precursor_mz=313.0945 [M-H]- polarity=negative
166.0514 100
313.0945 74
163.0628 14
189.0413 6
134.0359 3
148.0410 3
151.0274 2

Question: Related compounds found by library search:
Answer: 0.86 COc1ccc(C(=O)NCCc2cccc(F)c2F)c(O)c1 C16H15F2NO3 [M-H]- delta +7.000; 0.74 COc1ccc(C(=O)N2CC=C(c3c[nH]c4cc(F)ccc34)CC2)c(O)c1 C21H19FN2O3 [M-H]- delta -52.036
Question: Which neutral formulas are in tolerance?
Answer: C15H14N4O4 (+0.9 ppm), C10H17F3N4O2S (-2.1 ppm), C13H13F3N4O2 (+8.6 ppm); 51 CHNOPSFCl formulas within 10 ppm
Question: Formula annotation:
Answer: C15H14N4O4
Question: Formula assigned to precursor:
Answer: C15H13N4O4-
Question: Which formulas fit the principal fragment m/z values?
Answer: 189.0413 C8H5N4O2-; 166.0514 C8H8NO3-; 163.0628 C7H7N4O-; 134.0359 C6H4N3O-
Question: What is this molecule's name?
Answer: N-{[3-(furan-2-yl)-1H-1,2,4-triazol-5-yl]methyl}-2-hydroxy-4-methoxybenzamide
Question: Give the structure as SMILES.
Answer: c1ccoc1-c1n[nH]c(CNC(=O)c2ccc(OC)cc2O)n1
Question: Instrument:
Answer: Bruker timsTOF Pro 2
Question: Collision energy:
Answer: 20 eV
Question: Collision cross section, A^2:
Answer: 186.7
